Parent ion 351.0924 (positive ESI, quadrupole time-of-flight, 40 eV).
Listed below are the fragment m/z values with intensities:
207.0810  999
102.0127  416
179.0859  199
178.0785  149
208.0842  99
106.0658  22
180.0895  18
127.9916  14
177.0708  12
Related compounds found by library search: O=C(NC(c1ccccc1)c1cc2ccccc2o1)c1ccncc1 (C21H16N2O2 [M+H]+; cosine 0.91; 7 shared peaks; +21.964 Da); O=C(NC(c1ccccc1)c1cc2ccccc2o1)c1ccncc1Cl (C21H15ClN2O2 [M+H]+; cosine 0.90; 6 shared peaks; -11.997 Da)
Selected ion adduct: [M+H]+
Chemical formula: C18H14N4O2S
Precursor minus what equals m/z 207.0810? C3H4N4OS
Annotation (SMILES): O=C(Nc1nncs1)NC(c1ccccc1)c1cc2ccccc2o1
